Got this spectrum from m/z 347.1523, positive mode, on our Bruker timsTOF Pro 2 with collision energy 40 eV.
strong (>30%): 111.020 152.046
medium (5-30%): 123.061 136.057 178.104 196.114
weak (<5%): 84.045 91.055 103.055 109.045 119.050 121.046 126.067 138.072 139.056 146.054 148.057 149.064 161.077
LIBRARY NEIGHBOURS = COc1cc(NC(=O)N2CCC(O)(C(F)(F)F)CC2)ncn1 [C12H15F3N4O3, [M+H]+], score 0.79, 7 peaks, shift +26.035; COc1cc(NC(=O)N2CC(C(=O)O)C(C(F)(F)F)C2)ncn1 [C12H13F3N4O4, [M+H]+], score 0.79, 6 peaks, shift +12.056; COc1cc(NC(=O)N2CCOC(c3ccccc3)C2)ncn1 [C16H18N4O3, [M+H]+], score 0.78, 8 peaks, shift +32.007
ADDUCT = [M+H]+
CANDIDATE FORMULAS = C17H19FN4O3 (+2.6 ppm), C12H20ClFN8O (+5.1 ppm), C13H25ClF2N2O4 (-6.0 ppm); 70 CHNOPSFCl formulas within 10 ppm
FORMULA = C17H19FN4O3
GROUPS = methoxy, urea, benzene ring, morpholine, pyrimidine, aryl fluoride
SMILES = COc1cc(NC(=O)N2CC(C)OC(c3ccc(F)cc3)C2)ncn1
